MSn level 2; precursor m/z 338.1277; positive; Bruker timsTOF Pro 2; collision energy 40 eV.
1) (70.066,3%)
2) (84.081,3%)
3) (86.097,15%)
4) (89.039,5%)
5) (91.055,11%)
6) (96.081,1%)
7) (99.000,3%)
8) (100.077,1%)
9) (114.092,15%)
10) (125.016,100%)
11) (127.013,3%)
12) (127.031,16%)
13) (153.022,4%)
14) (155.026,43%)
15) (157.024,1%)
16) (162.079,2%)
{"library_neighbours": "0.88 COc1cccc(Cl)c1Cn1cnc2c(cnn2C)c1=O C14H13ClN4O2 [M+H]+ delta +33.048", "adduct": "[M+H]+", "neutral_mass": "337.1193", "formula": "C16H20ClN3O3", "smiles": "COc1ccc(Cl)cc1Cc1noc(C2CN(C)CC(C)O2)n1", "name": "(2R,6R)-2-{3-[(5-chloro-2-methoxyphenyl)methyl]-1,2,4-oxadiazol-5-yl}-4,6-dimethylmorpholine"}
